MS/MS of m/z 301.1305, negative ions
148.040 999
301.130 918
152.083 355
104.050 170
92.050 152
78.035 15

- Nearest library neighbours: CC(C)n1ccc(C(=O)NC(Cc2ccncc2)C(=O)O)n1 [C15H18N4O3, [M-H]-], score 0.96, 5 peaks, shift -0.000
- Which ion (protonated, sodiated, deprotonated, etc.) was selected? [M-H]-
- Formula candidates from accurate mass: C15H18N4O3 (-0.4 ppm), C13H15FN8 (-8.6 ppm), C13H25F3S2 (+9.3 ppm); 33 CHNOPSFCl formulas within 10 ppm
- Formula: C15H18N4O3
- What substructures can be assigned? carboxylic acid; amide; pyridine; pyrazole
- Suggested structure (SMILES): CC(C)n1cc(C(=O)NC(Cc2ccncc2)C(=O)O)cn1
- What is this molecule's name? 2-{[1-(propan-2-yl)-1H-pyrazol-4-yl]formamido}-3-(pyridin-4-yl)propanoic acid
- Which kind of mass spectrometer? Bruker timsTOF Pro 2
- Collision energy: 20 eV
- CCS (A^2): 178.2
